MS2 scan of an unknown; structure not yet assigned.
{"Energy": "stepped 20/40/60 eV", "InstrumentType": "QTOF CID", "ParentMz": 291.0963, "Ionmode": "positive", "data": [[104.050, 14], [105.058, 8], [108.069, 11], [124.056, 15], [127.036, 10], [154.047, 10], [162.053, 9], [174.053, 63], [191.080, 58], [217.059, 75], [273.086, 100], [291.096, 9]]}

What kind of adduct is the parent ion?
[M+H]+
Neutral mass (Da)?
290.0878
Which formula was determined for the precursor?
C12H14F3N2O3+
What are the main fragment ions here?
273.086 C12H12F3N2O2+, 217.059 C9H8F3N2O+, 191.080 C8H10F3N2+, 174.053 C8H7F3N+
Molecular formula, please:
C12H13F3N2O3
Unsaturation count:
6
What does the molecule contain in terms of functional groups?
carboxylic acid, amide, aniline nitrogen, benzene ring, trifluoromethyl
Q: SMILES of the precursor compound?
CC(C(=O)O)C(=O)Nc1cccc(NCC(F)(F)F)c1
Identify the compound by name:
2-methyl-2-({3-[(2,2,2-trifluoroethyl)amino]phenyl}carbamoyl)acetic acid
